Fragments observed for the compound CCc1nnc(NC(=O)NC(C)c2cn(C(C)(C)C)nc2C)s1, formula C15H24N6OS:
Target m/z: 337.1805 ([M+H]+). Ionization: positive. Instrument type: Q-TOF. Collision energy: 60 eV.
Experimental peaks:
- Minor (<5%): 80.0501 82.0639
- Intermediate (5-30%): 83.0601 [C4H7N2+] 113.0164 [C4H5N2S+] 130.0442 [C4H8N3S+] 75.0013
- Dominant (>30%): 109.0761 [C6H9N2+] 156.0241 [C5H6N3OS+]
